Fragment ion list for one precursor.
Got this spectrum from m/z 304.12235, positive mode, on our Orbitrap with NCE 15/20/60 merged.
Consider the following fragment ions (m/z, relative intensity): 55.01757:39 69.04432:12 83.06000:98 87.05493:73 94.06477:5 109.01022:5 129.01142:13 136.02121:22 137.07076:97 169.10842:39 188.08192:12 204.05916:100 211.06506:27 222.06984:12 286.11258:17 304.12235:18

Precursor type [M+H]+; M(neutral) = 304.12235 - 1.0073 = 303.1151 Da.
Within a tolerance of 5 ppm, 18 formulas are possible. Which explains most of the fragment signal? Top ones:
C13H19ClFN3O2 +0.3 ppm, 86%
C12H19FN3O3P +0.9 ppm, 86%
C14H17N5OS -1.0 ppm, 100%
The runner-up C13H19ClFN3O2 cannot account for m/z 169.10842, which C14H17N5OS explains as C7H13N4O+.
Selected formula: C14H17N5OS (error -1.0 ppm, RDBE 9).
My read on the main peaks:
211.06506 C8H11N4OS+, loss of C6H7N
204.05916 C10H10N3S+, loss of C4H8N2O
169.10842 C7H13N4O+, loss of C7H5NS
137.07076 C7H9N2O+, loss of C7H9N3S
87.05493 C3H7N2O+, loss of C11H11N3S
83.06000 C4H7N2+, loss of C10H11N3OS
55.01757 C3H3O+, loss of C11H15N5S
The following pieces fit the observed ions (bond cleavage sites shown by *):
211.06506 *C(=S)NNC(=O)CCn1cc(C)cn1
169.10842 *NNC(=O)CCn1cc(C)cn1
137.07076 *C(=O)CCn1cc(C)cn1
87.05493 *CCC(=O)NN*
Record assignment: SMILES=Cc1cnn(CCC(=O)NNC(=S)Nc2ccccc2)c1; formula=C14H17N5OS
